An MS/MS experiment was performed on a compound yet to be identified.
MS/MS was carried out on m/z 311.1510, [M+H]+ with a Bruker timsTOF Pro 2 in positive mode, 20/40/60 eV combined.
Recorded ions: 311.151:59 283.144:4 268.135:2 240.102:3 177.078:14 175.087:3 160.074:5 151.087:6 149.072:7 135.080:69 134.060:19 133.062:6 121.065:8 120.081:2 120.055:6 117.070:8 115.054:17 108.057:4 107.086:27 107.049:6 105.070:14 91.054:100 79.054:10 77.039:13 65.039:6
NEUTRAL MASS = 310.1430
PRECURSOR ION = C17H19N4O2+
FRAGMENTS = 177.078 C8H9N4O+, 135.080 C9H11O+, 115.054 C9H7+, 107.086 C8H11+, 105.070 C8H9+, 91.054 C7H7+, 79.054 C6H7+, 77.039 C6H5+
DIAGNOSTIC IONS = 77.039 = phenyl
FORMULA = C17H18N4O2
RDBE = 11
GROUPS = methoxy, benzene ring
SMILES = COc1cccc(-c2nnn(CCOc3ccc(C)cc3)n2)c1
